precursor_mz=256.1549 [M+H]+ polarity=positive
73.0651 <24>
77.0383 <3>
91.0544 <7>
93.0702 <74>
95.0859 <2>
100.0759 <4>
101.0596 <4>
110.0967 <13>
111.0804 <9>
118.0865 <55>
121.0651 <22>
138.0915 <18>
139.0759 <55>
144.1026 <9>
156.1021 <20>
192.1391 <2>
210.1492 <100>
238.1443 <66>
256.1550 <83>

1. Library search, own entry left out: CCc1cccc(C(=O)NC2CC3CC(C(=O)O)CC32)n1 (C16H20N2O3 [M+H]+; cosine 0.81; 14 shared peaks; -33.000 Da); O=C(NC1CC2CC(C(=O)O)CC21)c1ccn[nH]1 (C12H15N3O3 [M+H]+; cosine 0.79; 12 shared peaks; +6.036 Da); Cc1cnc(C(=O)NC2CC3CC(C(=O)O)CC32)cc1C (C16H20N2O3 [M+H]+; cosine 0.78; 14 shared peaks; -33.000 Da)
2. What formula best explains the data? C13H21NO4
3. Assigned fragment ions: 238.1443 C13H20NO3+; 210.1492 C12H20NO2+; 156.1021 C8H14NO2+; 139.0759 C8H11O2+; 121.0651 C8H9O+; 118.0865 C5H12NO2+; 93.0702 C7H9+; 73.0651 C4H9O+
4. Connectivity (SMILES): C1C2CC(C(=O)O)CC2C1NC(=O)C(C)(C)CO
5. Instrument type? Bruker timsTOF Pro 2
6. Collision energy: 20 eV
7. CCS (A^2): 162.1
